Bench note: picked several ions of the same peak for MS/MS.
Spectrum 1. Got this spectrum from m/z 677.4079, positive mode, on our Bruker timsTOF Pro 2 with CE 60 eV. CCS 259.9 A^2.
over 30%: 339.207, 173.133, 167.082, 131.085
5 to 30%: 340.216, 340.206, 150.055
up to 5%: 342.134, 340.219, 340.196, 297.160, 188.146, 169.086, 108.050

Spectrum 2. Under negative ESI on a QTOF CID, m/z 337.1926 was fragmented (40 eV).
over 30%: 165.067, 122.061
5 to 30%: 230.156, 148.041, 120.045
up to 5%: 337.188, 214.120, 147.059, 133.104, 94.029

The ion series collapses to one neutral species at 338.2003 from 677.4079 as [2M+H]+, 338.1999 from 337.1926 as [M-H]-.
- Deduce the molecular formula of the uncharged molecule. C21H26N2O2
- Note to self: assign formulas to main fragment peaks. from the [2M+H]+ precursor, 339.207 C21H27N2O2+, 173.133 C13H17+, 167.082 C8H11N2O2+, 150.055 C8H8NO2+, 131.085 C10H11+
- Structure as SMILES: CC(C)c1ccc2c(c1)C(NC(=O)CCc1ccc(=O)[nH]c1)CCC2
